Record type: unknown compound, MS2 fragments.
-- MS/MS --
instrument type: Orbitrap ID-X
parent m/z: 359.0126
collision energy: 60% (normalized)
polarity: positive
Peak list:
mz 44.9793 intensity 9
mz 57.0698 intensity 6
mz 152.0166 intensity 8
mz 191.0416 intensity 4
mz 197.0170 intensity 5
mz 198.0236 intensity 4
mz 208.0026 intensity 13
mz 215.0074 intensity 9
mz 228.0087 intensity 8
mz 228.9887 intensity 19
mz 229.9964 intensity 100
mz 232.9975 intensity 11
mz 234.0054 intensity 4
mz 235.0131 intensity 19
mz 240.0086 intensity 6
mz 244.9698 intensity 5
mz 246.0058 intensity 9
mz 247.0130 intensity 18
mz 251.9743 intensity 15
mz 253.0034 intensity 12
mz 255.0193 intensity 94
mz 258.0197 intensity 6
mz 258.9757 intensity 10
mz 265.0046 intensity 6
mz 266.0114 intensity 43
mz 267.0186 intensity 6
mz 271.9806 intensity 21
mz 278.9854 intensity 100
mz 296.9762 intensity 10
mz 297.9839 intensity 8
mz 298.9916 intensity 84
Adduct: [M+H]+
Formula: C14H9F3N2O2S2
Smiles: COC(=O)c1cc(C(F)(F)F)nc(SCc2cccs2)c1C#N
